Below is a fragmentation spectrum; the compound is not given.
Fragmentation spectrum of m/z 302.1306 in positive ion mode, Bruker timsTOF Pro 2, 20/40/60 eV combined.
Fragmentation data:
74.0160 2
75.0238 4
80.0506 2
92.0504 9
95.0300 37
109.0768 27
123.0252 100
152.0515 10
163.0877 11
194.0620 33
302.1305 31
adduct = [M+H]+
formula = C16H16FN3O2
smiles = O=C(CCNC(=O)c1ccc(F)cc1)NCc1cccnc1
